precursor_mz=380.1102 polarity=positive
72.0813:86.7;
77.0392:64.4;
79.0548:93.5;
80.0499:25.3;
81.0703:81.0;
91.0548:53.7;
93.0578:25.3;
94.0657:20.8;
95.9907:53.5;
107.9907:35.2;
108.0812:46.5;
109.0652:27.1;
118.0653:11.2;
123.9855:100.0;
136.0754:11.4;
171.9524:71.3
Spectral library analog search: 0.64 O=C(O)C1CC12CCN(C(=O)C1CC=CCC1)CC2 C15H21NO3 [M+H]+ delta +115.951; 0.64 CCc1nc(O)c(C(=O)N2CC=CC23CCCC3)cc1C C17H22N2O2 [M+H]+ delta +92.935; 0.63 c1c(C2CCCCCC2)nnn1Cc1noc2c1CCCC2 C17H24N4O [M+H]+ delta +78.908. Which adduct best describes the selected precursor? [M+H]+. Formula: C17H21N3O3S2. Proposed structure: CN(C(=O)C1CC12CCN(S(=O)(=O)c1ccc(C#N)s1)CC2)C1CC1. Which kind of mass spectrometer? Bruker timsTOF Pro 2. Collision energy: 60 eV. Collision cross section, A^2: 186.8.
